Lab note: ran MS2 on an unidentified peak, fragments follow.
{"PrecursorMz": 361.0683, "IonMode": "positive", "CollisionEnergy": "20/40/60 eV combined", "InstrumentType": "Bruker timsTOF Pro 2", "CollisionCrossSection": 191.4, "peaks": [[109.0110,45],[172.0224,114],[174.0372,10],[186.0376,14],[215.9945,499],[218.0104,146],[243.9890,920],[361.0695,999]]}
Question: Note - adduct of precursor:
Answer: [M+H]+
Question: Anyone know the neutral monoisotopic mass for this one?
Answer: 360.0602
Question: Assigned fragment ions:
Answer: 243.9890 C12H6NOS2+, 218.0104 C11H8NS2+, 215.9945 C11H6NS2+, 172.0224 C10H6NS+
Question: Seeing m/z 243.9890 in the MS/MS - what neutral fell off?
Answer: C5H11NO2
Question: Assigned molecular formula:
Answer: C17H16N2O3S2
Question: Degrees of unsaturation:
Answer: 11
Question: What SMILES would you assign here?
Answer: O=C(NCC1COCCO1)c1ccc(-c2nc3ccccc3s2)s1
